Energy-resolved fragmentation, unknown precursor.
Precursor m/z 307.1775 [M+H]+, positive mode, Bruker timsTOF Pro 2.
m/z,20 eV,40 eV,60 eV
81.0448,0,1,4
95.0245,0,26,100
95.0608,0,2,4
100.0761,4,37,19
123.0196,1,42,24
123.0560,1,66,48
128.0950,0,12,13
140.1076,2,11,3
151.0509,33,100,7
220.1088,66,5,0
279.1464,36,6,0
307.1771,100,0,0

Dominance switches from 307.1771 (C15H23N4O3+) to 95.0245 (C4H3N2O+) across the collision energy range.
fragments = 279.1464 C13H19N4O3+; 220.1088 C11H14N3O2+; 151.0509 C7H7N2O2+; 140.1076 C8H14NO+; 128.0950 C6H12N2O+; 123.0560 C6H7N2O+; 123.0196 C5H3N2O2+; 100.0761 C5H10NO+
formula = C15H22N4O3
smiles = CCOc1cnc(C(=O)N2CCC(N3CCOCC3)C2)cn1
